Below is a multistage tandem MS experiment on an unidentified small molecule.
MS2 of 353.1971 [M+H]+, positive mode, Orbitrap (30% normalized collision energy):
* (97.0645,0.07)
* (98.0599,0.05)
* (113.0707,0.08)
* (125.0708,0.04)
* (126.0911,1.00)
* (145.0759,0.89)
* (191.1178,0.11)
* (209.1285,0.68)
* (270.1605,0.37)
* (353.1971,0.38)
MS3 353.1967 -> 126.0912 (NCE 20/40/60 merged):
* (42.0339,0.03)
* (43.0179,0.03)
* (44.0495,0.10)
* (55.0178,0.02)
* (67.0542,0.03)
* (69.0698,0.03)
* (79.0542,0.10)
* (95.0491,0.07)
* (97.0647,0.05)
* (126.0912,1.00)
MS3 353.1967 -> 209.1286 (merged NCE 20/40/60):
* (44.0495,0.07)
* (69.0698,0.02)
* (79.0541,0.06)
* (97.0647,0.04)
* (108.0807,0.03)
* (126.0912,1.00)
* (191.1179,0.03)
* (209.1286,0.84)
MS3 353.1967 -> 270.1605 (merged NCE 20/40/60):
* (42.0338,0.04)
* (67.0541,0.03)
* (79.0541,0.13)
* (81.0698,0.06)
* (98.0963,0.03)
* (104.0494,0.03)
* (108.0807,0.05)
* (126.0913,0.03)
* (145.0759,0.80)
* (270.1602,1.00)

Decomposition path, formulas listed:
C20H25N4O2+ -(C13H13N3O)-> C7H12NO+
C20H25N4O2+ -(C9H8N2)-> C11H17N2O2+
C20H25N4O2+ -(C4H5NO)-> C16H20N3O+
1. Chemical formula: C20H24N4O2
2. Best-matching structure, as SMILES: Cc1cc(CNC2CC(Cn3ccnc3-c3ccccc3)CC2O)no1
